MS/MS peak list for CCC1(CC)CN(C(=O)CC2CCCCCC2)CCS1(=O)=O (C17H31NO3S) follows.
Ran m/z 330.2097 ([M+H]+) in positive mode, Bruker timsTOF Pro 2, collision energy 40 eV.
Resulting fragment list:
[69.070 100]
[97.102 26]
[98.097 4]
[99.105 17]
[110.028 13]
[111.118 32]
[112.113 6]
[126.129 20]
[127.137 4]
[140.108 10]
[192.106 39]
[208.170 6]
